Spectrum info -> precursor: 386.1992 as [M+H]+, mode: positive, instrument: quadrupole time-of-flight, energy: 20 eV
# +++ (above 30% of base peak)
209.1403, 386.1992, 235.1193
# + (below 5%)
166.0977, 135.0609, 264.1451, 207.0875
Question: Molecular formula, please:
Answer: C20H24FN5O2
Question: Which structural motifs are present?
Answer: urea; benzene ring; piperazine; pyrimidine; aryl fluoride
Question: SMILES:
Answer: C1CN(C(=O)NC2CC2c2ccc(F)cc2)CCN1c1nccc(OCC)n1
Question: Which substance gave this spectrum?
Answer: 4-(4-ethoxypyrimidin-2-yl)-N-[(1R,2S)-2-(4-fluorophenyl)cyclopropyl]piperazine-1-carboxamide
